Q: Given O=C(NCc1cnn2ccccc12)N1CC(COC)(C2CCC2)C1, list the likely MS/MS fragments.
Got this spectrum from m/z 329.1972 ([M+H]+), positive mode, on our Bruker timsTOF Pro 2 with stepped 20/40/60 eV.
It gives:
picco 131.063: 999 / picco 119.059: 374 <C7H7N2+> / picco 131.057: 270 / picco 81.068: 219 / picco 156.138: 205 <C9H18NO+> / picco 148.077: 172 <C9H10NO+> / picco 104.048: 153 <C7H6N+>
Collision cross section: 188.4
